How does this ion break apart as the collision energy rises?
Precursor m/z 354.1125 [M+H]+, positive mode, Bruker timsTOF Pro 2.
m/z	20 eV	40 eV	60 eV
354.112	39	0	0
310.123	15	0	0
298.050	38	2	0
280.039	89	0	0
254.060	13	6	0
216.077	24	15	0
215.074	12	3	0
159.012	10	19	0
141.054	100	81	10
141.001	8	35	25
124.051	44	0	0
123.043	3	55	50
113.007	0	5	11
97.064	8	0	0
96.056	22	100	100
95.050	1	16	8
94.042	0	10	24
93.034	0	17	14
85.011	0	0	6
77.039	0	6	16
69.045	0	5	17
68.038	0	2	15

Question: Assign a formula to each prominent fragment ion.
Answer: 310.123 C14H20N3O3S+; 298.050 C11H12N3O5S+; 280.039 C11H10N3O4S+; 254.060 C10H12N3O3S+; 215.074 C10H15O3S+; 159.012 C6H7O3S+; 141.001 C6H5O2S+; 124.051 C5H6N3O+
Question: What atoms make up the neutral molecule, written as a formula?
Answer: C15H19N3O5S
Question: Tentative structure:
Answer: CCC(C)Oc1cccc(S(=O)(=O)Nc2cnn(C)c2C(=O)O)c1
